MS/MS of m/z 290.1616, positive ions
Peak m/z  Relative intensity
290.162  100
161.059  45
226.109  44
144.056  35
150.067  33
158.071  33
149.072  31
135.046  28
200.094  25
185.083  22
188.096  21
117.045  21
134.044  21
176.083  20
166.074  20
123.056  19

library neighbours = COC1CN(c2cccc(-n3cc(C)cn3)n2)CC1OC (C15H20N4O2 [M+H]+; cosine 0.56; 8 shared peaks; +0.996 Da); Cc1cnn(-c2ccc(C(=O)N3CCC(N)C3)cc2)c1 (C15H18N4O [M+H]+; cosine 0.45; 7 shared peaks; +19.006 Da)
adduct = [M+H]+
candidate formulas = C14H19N5O2 (+1.6 ppm), C12H24N3O3P (-4.2 ppm), C8H21F2N5O4 (-6.4 ppm); 11 CHNOPSFCl formulas within 10 ppm
formula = C14H19N5O2
fragments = 226.109 C12H12N5+; 200.094 C10H10N5+; 185.083 C10H9N4+; 176.083 C9H10N3O+; 158.071 C9H8N3+; 150.067 C7H8N3O+; 149.072 C8H9N2O+; 144.056 C8H6N3+
smiles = COC1CN(c2cncc(-n3ccnc3C)n2)CC1OC
name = 2-[(3R,4S)-3,4-dimethoxypyrrolidin-1-yl]-6-(2-methyl-1H-imidazol-1-yl)pyrazine
instrument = Bruker timsTOF Pro 2
collision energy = 40 eV
ccs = 172.9
